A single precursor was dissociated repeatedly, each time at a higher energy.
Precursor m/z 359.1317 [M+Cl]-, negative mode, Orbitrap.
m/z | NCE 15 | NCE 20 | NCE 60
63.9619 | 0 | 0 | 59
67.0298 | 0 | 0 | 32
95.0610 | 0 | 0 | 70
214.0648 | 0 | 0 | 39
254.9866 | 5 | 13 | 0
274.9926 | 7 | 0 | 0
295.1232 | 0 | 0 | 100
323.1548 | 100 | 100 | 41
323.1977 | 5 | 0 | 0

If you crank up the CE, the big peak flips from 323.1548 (C15H23N4O2S-) to 295.1232 (C13H19N4O2S-).
- What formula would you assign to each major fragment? 323.1548 C15H23N4O2S-, 295.1232 C13H19N4O2S-, 95.0610 C5H7N2-, 67.0298 C3H3N2-, 63.9619 O2S-
- Molecular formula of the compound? C15H24N4O2S
- Can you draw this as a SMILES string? n1ccc(S(=O)(=O)NC2CCNC23CCC3)n1CC1CCC1
